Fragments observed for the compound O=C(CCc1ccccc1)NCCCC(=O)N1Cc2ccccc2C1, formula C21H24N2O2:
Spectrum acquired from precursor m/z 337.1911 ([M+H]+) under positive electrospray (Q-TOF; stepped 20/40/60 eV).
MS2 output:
s [30-100%]: 86.060	146.061	188.108	337.192
m [5-30%]: 87.044	91.055	105.070	118.066	119.049	120.081	187.124	205.134	218.118
w [0-5%]: 77.039	79.054	93.070	103.055	117.058	128.050
CCS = 183.4
